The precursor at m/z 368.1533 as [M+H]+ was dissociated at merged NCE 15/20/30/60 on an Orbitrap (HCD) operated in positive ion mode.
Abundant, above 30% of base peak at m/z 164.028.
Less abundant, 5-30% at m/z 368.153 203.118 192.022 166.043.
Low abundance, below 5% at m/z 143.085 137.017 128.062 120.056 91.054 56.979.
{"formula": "C19H21N5OS", "smiles": "Cn1cc(-c2ncc(C(=O)N3CC(CN)C(c4ccccc4)C3)s2)cn1"}
